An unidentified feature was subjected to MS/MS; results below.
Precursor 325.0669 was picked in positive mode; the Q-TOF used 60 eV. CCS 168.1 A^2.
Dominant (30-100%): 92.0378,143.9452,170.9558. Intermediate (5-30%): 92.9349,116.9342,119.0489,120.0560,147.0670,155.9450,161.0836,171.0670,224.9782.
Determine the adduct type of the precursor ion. [M+H]+
Molecule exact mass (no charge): 324.0586
What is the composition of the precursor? C13H18BrN4O+
Which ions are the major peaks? 224.9782 C7H6BrN4+; 171.0670 C9H7N4+; 161.0836 C8H9N4+; 147.0670 C7H7N4+; 120.0560 C6H6N3+
Calculated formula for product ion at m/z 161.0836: C8H9N4+
Mass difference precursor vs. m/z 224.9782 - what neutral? C6H12O
Top-ranked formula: C13H17BrN4O
Sum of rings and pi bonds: 7
Which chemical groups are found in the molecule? methoxy, aniline nitrogen, pyridine, piperidine, aryl bromide
Give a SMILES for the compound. COC1(C)CCN(c2nnc3ccc(Br)cn23)CC1
